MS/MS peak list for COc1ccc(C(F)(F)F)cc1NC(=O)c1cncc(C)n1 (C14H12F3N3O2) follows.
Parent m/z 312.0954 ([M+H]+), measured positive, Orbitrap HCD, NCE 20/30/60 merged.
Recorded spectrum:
[(66.0334, 483) (71.0486, 151) (93.0443, 122)[C5H5N2+] (110.0595, 61) (111.0548, 999) (138.9939, 85) (139.0497, 400) (292.0898, 138)[C14H12F2N3O2+] (294.0851, 639)[C14H11F3N3O+] (312.0942, 422)[C14H13F3N3O2+]]
